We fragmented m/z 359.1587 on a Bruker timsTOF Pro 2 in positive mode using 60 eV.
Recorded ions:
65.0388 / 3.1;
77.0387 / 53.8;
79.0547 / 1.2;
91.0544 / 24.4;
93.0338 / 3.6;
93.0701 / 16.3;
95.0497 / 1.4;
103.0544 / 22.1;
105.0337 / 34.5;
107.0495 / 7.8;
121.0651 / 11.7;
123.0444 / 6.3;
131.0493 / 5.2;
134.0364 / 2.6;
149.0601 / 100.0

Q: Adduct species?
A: [M+H]+
Q: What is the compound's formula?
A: C17H21F3N2O3
Q: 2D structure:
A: CC(=O)NC1CCC(C(F)(F)F)N(Cc2cccc3c2OCCO3)C1
